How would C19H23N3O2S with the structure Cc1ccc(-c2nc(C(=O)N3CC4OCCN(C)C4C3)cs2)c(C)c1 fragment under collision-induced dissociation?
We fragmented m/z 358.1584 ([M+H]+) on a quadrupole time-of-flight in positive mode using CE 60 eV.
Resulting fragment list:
productMz = 105.070 | RelativeIntensity = 101; productMz = 116.051 | RelativeIntensity = 150; productMz = 117.070 | RelativeIntensity = 108; productMz = 126.091 | RelativeIntensity = 82; productMz = 127.054 | RelativeIntensity = 103; productMz = 128.062 | RelativeIntensity = 195; productMz = 130.066 | RelativeIntensity = 210; productMz = 131.073 | RelativeIntensity = 391; productMz = 144.081 | RelativeIntensity = 477; productMz = 148.034 | RelativeIntensity = 130; productMz = 154.065 | RelativeIntensity = 220; productMz = 155.073 | RelativeIntensity = 154; productMz = 156.081 | RelativeIntensity = 163; productMz = 161.042 | RelativeIntensity = 337; productMz = 172.022 | RelativeIntensity = 69; productMz = 173.030 | RelativeIntensity = 355; productMz = 187.045 | RelativeIntensity = 89; productMz = 188.053 | RelativeIntensity = 1000; productMz = 190.052 | RelativeIntensity = 79; productMz = 216.048 | RelativeIntensity = 562
